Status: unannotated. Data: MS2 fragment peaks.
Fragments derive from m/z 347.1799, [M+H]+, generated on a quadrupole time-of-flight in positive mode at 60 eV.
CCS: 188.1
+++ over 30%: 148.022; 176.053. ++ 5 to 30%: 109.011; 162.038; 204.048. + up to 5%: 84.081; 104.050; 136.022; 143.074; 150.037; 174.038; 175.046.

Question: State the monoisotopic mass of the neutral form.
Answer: 346.1715
Question: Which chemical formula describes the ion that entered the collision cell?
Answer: C19H27N2O2S+
Question: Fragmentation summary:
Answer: 176.053 C10H10NS+, 162.038 C9H8NS+, 148.022 C8H6NS+
Question: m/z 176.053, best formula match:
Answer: C10H10NS+
Question: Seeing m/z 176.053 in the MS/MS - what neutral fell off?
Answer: C9H17NO2
Question: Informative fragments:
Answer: 84.081 = tetrahydropyridinium (piperidine type)
Question: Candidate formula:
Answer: C19H26N2O2S
Question: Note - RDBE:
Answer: 8
Question: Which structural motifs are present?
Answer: amide, benzene ring, piperidine, thiazole
Question: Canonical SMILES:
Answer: CC(C)OC1CCN(C(=O)CCCc2nc3ccccc3s2)CC1
